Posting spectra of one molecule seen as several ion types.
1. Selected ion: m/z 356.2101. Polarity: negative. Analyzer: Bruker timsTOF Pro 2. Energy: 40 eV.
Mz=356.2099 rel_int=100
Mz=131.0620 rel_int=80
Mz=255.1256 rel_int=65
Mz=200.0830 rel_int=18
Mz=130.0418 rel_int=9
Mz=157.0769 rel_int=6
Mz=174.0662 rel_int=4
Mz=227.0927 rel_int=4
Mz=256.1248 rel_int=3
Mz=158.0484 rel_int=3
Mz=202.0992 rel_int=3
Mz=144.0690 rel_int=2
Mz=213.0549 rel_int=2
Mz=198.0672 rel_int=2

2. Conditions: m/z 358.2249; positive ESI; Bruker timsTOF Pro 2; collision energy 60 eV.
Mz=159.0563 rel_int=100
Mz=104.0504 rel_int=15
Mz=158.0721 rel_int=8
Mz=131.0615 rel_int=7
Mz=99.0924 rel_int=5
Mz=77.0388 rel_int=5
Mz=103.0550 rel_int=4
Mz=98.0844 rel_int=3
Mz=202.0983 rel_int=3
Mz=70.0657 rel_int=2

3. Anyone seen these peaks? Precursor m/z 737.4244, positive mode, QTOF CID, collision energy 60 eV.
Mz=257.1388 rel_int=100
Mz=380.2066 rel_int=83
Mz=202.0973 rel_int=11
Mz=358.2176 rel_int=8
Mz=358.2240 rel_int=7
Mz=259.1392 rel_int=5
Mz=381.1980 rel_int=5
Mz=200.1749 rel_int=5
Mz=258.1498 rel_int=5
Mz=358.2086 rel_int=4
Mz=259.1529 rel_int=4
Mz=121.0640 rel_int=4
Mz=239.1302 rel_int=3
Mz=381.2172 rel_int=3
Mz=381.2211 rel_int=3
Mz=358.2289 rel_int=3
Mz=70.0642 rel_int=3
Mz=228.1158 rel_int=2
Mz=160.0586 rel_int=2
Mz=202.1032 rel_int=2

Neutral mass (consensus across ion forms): 357.2174 from 356.2101 as [M-H]-; 357.2176 from 358.2249 as [M+H]+; 357.2176 from 737.4244 as [2M+Na]+
Formula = C19H27N5O2
Fragments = from the [2M+Na]+ precursor, 380.2066 C19H27N5NaO2+; 257.1388 C14H17N4O+; 239.1302 C14H15N4+; 202.0973 C11H12N3O+; 200.1749 C10H22N3O+
Smiles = CCN(CC)C(=O)CN1CCN(C(=O)c2n[nH]c3ccc(C)cc23)CC1
Name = N,N-diethyl-2-[4-(5-methyl-1H-indazole-3-carbonyl)piperazin-1-yl]acetamide
